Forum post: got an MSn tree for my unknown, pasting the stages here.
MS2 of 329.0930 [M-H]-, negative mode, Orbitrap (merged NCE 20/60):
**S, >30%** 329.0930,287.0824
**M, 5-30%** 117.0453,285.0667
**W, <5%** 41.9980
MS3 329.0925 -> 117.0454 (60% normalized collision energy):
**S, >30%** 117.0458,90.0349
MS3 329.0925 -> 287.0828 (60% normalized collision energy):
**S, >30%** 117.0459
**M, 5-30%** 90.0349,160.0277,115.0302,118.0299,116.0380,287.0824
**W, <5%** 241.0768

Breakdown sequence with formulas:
C20H13N2O3- -(C13H8O3)-> C7H5N2-
C20H13N2O3- -(C2H2O)-> C18H11N2O2-
Formula: C20H14N2O3
Smiles: CC(=O)Nc1ccc2c(c1)C(=O)N(c1ccc3ccccc3c1)C2=O
